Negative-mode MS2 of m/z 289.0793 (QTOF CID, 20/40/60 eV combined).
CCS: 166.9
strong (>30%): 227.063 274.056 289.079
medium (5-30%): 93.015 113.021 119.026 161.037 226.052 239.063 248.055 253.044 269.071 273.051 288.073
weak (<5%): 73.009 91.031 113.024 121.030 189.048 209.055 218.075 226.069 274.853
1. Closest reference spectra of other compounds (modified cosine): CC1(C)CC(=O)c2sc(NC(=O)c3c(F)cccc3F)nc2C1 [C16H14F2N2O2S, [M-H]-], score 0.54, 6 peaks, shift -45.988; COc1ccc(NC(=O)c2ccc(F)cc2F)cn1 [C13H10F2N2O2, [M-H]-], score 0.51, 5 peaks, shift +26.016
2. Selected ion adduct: [M-H]-
3. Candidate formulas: C15H12F2N2O2 (-0.4 ppm), C7H16F2N4O4S (+1.9 ppm), C12H19ClN2O2S (+3.4 ppm), C10H15F5N2S (-3.6 ppm), C9H14F4N2O4 (-8.3 ppm); 48 CHNOPSFCl formulas within 10 ppm
4. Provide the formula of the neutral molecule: C15H12F2N2O2
5. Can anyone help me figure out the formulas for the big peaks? 274.056 C14H8F2N2O2-, 253.044 C14H6FN2O2-, 161.037 C8H5N2O2-, 113.021 C6H3F2-, 93.015 C6H2F-
6. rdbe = 10
7. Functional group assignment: lactam, aniline nitrogen, benzene ring, aryl fluoride
8. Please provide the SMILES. O=C1COc2cc(NCc3ccc(F)cc3F)ccc2N1
